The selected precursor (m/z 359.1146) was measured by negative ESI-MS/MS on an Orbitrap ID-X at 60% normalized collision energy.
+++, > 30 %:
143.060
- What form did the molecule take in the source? [M+HCOO]-
- Write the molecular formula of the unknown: C19H14N4O
- Identify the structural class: Quinolines and derivatives
- Predicted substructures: urea, benzene ring, pyridine
- Any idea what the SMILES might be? O=C(Nc1ccc2ncccc2c1)Nc1ccc2ncccc2c1
- Can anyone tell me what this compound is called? 1,3-Di-6-quinolylurea
